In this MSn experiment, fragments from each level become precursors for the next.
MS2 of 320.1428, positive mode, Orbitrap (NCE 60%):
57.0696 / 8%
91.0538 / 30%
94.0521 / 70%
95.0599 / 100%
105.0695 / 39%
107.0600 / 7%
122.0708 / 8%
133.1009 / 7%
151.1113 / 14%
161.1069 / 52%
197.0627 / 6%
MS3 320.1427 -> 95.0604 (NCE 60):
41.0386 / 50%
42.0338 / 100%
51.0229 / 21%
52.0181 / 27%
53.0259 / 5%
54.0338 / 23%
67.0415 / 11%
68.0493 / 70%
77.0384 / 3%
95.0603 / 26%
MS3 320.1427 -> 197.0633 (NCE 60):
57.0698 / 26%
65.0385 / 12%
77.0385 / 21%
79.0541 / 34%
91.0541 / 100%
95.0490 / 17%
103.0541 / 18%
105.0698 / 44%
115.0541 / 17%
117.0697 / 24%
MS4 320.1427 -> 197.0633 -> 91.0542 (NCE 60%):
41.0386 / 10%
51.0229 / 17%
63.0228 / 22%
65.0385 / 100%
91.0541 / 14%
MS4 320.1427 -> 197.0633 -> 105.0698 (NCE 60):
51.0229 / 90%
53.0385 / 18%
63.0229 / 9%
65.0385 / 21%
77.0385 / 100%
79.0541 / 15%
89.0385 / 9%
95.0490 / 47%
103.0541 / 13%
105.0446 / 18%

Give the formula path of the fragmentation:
C16H22N3O2S+ -(C11H15NO2S)-> C5H7N2+
C16H22N3O2S+ -(C6H9N3)-> C10H13O2S+
Which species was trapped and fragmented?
[M+H]+
Which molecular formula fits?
C16H21N3O2S
Annotation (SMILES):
CC(C)(C)c1ccc(S(=O)(=O)N2CCc3nc[nH]c3C2)cc1
